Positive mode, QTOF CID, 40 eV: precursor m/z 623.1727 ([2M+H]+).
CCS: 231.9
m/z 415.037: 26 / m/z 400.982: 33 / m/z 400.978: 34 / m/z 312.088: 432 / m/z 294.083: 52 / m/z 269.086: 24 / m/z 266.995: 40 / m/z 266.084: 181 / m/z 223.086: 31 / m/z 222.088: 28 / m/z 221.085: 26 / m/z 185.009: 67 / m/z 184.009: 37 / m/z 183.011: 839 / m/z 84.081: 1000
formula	C14H17NO5S
fragments	266.084 C13H16NO3S+, 183.011 C8H7O3S+, 84.081 C5H10N+
rdbe	7
smiles	C(C)(C(=O)O)N(C(=O)c1ccc(S(C)(=O)=O)cc1)C1CC1
